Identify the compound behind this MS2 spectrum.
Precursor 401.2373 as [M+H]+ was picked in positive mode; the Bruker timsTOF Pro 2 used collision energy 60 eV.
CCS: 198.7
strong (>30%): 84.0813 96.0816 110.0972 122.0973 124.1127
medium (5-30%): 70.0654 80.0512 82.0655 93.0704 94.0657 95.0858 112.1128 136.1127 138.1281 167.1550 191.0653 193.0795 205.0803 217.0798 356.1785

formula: C22H32N4OS
smiles: CN1CCC2C(CCCN2CCC(=O)Nc2sc3c(c2C#N)CCCCC3)C1
name: N-{3-cyano-4H,5H,6H,7H,8H-cyclohepta[b]thiophen-2-yl}-3-(6-methyl-decahydro-1,6-naphthyridin-1-yl)propanamide
